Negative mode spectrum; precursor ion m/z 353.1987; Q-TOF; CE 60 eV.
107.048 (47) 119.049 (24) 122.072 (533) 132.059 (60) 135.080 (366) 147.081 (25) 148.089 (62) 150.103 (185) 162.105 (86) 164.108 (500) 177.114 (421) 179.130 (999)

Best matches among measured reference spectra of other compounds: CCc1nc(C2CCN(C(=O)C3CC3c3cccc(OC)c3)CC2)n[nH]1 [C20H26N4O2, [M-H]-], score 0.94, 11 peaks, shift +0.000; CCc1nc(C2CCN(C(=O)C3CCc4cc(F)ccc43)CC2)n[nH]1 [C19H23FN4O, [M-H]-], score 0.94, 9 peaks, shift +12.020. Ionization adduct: [M-H]-. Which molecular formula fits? C20H26N4O2. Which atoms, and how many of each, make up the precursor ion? C20H25N4O2-. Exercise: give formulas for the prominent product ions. 179.130 C9H15N4-; 177.114 C9H13N4-; 164.108 C10H14NO-; 135.080 C9H11O-; 122.072 C6H8N3-. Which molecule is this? rac-4-(5-ethyl-1H-1,2,4-triazol-3-yl)-1-[(1R,2R)-2-(4-methoxyphenyl)cyclopropanecarbonyl]piperidine. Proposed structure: CCc1nc(C2CCN(C(=O)C3CC3c3ccc(OC)cc3)CC2)n[nH]1.
